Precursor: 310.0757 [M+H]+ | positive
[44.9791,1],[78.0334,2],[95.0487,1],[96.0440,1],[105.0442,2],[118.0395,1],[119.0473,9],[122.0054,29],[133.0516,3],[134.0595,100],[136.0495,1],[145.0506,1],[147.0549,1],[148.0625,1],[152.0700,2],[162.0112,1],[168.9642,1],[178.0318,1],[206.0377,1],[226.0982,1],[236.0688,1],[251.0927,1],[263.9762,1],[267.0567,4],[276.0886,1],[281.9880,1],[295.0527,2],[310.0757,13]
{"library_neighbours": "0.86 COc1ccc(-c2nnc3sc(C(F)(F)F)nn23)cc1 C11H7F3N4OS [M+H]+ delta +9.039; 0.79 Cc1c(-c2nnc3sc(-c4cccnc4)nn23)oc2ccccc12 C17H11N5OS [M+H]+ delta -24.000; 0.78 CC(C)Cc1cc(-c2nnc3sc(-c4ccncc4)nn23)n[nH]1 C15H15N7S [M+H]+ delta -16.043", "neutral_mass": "309.0684", "candidate_formulas": "C15H11N5OS (0.0 ppm), C6H15Cl2F2N7O (+0.3 ppm), C9H16ClF4N3S (-1.7 ppm); 27 CHNOPSFCl formulas within 5 ppm", "formula": "C15H11N5OS", "smiles": "COc1cccc(-c2nnc3sc(-c4cccnc4)nn23)c1", "name": "3-(3-methoxyphenyl)-6-(pyridin-3-yl)[1,2,4]triazolo[3,4-b][1,3,4]thiadiazole", "instrument": "Orbitrap ID-X", "collision_energy": "45% (normalized)"}
